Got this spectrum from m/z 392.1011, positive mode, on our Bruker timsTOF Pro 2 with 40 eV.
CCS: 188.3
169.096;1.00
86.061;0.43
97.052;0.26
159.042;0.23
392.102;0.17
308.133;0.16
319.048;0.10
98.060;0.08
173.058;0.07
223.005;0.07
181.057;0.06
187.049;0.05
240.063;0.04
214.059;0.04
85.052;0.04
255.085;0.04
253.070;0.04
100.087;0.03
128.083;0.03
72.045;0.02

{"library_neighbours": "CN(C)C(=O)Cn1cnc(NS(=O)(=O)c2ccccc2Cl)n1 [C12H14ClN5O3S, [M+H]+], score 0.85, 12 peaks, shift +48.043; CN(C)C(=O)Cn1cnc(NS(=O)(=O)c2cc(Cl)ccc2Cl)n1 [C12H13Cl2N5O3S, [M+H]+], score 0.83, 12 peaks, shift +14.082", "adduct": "[M+H]+", "neutral_mass": "391.0926", "candidate_formulas": "C20H9N9O (+2.1 ppm), C14H16F3N5O3S (+3.1 ppm), C13H27Cl2N3O2S2 (+4.2 ppm), C11H12F3N9O4 (-6.7 ppm); 158 CHNOPSFCl formulas within 10 ppm", "formula": "C14H16F3N5O3S", "groups": "amide, sulfonamide, benzene ring, trifluoromethyl", "smiles": "N(c1ncn(CC(=O)N(C)C)n1)S(=O)(=O)c1ccc(C(F)(F)F)cc1C", "name": "N,N-dimethyl-2-{3-[2-methyl-4-(trifluoromethyl)benzenesulfonamido]-1H-1,2,4-triazol-1-yl}acetamide"}
